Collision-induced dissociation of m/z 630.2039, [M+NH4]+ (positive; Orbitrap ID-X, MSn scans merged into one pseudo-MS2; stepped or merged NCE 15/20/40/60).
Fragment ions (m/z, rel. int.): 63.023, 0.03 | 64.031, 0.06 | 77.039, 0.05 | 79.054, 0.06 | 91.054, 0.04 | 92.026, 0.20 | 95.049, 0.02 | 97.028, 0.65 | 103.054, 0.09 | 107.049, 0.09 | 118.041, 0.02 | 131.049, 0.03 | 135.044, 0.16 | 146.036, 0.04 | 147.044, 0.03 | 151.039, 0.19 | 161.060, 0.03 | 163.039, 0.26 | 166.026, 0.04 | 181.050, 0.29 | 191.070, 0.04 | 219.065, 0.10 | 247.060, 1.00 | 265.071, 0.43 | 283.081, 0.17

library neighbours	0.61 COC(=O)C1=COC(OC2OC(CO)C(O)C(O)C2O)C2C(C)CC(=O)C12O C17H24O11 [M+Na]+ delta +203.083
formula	C27H32O16
smiles	COc1cc(C(=O)OCC2(O)COC(OC3C(Oc4ccc(C(=O)O)cc4OC)OC(CO)C(O)C3O)C2O)ccc1O
